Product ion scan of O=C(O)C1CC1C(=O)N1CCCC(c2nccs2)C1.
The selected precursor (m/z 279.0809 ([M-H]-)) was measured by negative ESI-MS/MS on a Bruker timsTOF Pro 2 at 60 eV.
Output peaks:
m/z = 80.0508, 83.9914, 94.0298, 97.0000, 123.0144, 136.0208, 137.0298, 138.0386
RelativeIntensity = 758, 155, 81, 89, 999, 97, 183, 570
assignment = C5H6N-, C3H2NS-, C5H4NO-, C4H3NS-, C6H5NS-, -, -, C7H8NS-
Collision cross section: 170.2
